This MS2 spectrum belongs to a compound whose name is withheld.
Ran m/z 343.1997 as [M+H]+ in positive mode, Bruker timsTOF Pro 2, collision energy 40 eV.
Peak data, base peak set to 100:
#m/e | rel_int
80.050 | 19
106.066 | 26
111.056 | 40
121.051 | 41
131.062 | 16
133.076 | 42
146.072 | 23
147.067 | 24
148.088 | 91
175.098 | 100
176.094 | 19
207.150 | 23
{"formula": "C16H22N8O", "smiles": "CCN(CC(C)C#N)C(=O)C1CCN(c2cncc3nnnn23)CC1"}
